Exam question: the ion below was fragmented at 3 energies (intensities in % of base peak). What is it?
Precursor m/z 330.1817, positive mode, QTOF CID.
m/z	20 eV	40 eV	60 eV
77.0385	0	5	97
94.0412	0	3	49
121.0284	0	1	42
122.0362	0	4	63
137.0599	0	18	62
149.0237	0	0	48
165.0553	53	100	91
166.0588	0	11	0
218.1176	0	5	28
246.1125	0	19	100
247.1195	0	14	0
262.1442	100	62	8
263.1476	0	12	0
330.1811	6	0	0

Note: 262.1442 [C15H20NO3+] is the top peak at low CE, replaced by 246.1125 [C14H16NO3+] once the energy is high.
Adduct: [M+H]+. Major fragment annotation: 262.1442 C15H20NO3+; 246.1125 C14H16NO3+; 218.1176 C13H16NO2+; 165.0553 C9H9O3+; 149.0237 C8H5O3+; 137.0599 C8H9O2+; 121.0284 C7H5O2+; 77.0385 C6H5+. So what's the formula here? C18H23N3O3. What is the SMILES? COc1ccc(C(=O)N2CCCCC2Cn2cccn2)cc1OC.
